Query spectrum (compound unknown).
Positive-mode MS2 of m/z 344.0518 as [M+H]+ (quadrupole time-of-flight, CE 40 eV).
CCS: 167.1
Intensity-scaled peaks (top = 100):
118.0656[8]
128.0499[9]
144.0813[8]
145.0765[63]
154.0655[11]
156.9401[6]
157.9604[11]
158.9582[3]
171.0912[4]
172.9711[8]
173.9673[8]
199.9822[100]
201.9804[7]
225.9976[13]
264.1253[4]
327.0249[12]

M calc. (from [M+H]+): 344.0518 - 1.0073 = 343.0445 Da
Allowing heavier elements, C15H14BrN5 fits at +3.7 ppm (RDBE 11).
Interpretation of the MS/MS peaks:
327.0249 C15H12BrN4+, loss of ammonia (H3N)
225.9976 C8H9BrN3+, loss of C7H6N2
199.9822 C6H7BrN3+, loss of C9H8N2
173.9673 C4H5BrN3+, loss of C11H10N2
154.0655 C11H8N+, loss of C4H7BrN4
145.0765 C9H9N2+, loss of C6H6BrN3
144.0813 C10H10N+, loss of C5H5BrN4
128.0499 C9H6N+, loss of C6H9BrN4
118.0656 C8H8N+, loss of C7H7BrN4
With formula C15H14BrN5, the structure that explains the spectrum is N#Cc1ccccc1N1CCN(c2ncc(Br)cn2)CC1.
